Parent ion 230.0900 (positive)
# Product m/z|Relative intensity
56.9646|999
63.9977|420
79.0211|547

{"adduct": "[M+Na]+", "candidate_formulas": "C10H13N3O2 (0.0 ppm), C5H14ClN7 (+4.1 ppm)", "formula": "C10H13N3O2", "instrument": "Orbitrap ID-X", "collision_energy": "NCE 60"}
